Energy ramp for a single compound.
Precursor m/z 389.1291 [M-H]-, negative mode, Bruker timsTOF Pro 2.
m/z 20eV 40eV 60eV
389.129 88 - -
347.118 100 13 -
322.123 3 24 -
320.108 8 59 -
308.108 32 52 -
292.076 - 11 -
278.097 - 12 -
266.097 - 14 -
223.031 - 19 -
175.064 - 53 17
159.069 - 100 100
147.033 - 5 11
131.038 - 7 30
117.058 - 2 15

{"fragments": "347.118 C16H19N4O3S-; 322.123 C15H20N3O3S-; 320.108 C15H18N3O3S-; 308.108 C14H18N3O3S-; 292.076 C13H14N3O3S-; 278.097 C13H16N3O2S-; 266.097 C12H16N3O2S-; 117.058 C8H7N-", "formula": "C18H22N4O4S", "smiles": "O=C1CCCc2cc(S(=O)(=O)N3CCN(Cc4ccon4)CC3)ccc2N1"}
